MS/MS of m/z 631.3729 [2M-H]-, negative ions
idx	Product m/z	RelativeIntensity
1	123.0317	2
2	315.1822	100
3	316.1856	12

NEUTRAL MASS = 316.1899
FORMULA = C17H24N4O2
PRECURSOR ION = C34H47N8O4-
GROUPS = amide, benzene ring
NAME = 2-methyl-2-[4-(2-methylpropoxy)phenyl]-N-[(4H-1,2,4-triazol-3-yl)methyl]propanamide
SMILES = c1cc(C(C)(C)C(=O)NCc2nnc[nH]2)ccc1OCC(C)C
INSTRUMENT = Bruker timsTOF Pro 2
COLLISION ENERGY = 20/40/60 eV combined
CCS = 246.1
